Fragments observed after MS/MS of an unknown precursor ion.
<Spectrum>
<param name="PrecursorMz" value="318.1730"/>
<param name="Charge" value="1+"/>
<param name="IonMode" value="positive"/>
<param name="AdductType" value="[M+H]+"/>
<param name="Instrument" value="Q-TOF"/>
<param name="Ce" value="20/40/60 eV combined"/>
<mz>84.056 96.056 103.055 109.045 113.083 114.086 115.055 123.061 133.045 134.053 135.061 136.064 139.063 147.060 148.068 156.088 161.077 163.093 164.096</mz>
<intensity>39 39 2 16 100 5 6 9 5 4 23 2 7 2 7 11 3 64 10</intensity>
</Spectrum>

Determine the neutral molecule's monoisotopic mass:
317.1652
Annotated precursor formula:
C16H21FN5O+
Fragment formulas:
163.093 C11H12F+, 156.088 C5H10N5O+, 135.061 C9H8F+, 123.061 C8H8F+, 113.083 C4H9N4+, 109.045 C7H6F+, 96.056 C4H6N3+, 84.056 C3H6N3+
Fragment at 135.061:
C9H8F+
Neutral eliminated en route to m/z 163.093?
C5H9N5O
Substructure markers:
109.045 = fluorobenzyl
Formula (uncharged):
C16H20FN5O
Degree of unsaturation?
9
Which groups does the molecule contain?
urea, benzene ring, aryl fluoride
Elucidated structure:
CC1CCc2c(F)cccc2C1NC(=O)NCc1ncnn1C
